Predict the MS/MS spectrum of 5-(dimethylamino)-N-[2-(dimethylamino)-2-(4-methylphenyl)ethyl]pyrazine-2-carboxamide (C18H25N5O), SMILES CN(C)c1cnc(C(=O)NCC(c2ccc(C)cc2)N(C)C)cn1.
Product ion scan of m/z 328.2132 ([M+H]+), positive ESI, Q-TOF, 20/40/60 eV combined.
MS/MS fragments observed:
+++ (> 30 %): 150.067 [C7H8N3O+] 283.156 [C16H19N4O+] 95.061 [C5H7N2+]
++ (5–30 %): 122.072 [C6H8N3+] 80.037 [C4H4N2+]
+ (≤ 5 %): 328.213 [C18H26N5O+]
CCS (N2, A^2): 185.5
